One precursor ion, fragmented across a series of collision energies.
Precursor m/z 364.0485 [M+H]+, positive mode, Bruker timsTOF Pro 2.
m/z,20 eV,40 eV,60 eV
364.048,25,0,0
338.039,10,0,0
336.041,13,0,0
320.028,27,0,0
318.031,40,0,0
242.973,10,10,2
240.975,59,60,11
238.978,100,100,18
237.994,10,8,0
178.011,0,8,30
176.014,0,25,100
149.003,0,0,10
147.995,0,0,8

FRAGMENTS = 238.978 C10H5Cl2N2O+
FORMULA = C14H11Cl2N7O
SMILES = O=C(NC1(c2nnn[nH]2)CC1)c1ccn(-c2ccc(Cl)cc2Cl)n1
